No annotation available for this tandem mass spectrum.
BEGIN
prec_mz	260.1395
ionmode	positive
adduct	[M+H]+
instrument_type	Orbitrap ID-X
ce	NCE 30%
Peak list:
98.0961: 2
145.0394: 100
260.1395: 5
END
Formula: C14H17N3O2
Groups: amide, alcohol, benzene ring, piperidine, pyrazole
Smiles: O=C(c1ccc2[nH]ncc2c1)N1CCC(CO)CC1
